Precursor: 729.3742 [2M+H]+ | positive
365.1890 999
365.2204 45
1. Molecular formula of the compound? C19H28N2O3S
2. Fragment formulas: 365.1890 C19H29N2O3S+
3. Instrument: Bruker timsTOF Pro 2
4. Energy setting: 20 eV
5. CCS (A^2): 274.0
